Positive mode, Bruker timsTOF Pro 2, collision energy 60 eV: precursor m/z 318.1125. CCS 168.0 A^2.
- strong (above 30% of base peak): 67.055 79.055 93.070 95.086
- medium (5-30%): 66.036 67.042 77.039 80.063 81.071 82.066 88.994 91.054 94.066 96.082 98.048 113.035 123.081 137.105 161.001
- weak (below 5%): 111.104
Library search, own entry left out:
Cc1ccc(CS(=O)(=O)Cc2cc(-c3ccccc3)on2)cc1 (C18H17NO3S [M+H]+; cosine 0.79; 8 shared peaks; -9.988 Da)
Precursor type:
[M+H]+
Monoisotopic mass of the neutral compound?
317.1045
Formulas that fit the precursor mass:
C12H19N3O5S (+2.2 ppm), C10H22ClFN3O3P (-6.0 ppm), C12H19F4NO2S (-6.4 ppm); 54 CHNOPSFCl formulas within 10 ppm
Molecular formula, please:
C12H19N3O5S
Assign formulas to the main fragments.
161.001 C4H5N2O3S+; 95.086 C7H11+; 93.070 C7H9+; 79.055 C6H7+; 67.055 C5H7+
Interpret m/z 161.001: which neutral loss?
C8H15NO2
What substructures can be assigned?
carboxylic acid, sulfonamide
Structure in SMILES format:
C1CCCC(C(=O)O)C(NS(=O)(=O)c2c(N)noc2C)C1
